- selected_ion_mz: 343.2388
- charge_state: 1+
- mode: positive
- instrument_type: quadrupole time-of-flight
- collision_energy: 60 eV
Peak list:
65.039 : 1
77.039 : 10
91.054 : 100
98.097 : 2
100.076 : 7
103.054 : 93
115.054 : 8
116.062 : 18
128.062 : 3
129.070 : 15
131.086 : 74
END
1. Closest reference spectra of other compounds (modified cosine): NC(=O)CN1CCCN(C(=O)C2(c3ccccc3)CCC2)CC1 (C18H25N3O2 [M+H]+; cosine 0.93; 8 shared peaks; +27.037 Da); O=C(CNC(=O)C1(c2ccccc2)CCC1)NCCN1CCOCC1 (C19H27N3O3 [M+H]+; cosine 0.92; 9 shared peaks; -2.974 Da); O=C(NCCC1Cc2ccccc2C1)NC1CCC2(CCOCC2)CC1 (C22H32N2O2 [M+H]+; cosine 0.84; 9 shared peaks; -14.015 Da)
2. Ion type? [M+H]+
3. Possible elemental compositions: C21H30N2O2 (+2.3 ppm), C18H34ClF3 (+4.1 ppm), C16H30F4N2O (+6.1 ppm), C14H27FN8O (+6.8 ppm); 21 CHNOPSFCl formulas within 10 ppm
4. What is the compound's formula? C21H30N2O2
5. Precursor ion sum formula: C21H31N2O2+
6. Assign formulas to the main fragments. 131.086 C10H11+, 129.070 C10H9+, 116.062 C9H8+, 103.054 C8H7+, 91.054 C7H7+
7. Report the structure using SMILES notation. O=C(N1CCCC(CN2CCOCC2)C1)C1(c2ccccc2)CCC1
